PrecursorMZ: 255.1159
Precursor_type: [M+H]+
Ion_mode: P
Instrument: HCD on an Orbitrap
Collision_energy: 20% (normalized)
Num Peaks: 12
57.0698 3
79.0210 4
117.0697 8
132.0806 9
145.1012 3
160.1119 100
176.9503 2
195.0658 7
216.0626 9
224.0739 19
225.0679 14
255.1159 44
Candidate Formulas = C11H20ClFO3 (+0.5 ppm), C12H18N2O2S (-1.1 ppm), C12H15F5 (-3.0 ppm), C20H14 (-3.6 ppm); 9 CHNOPSFCl formulas within 5 ppm
Formula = C12H18N2O2S
Precursor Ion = C12H19N2O2S+
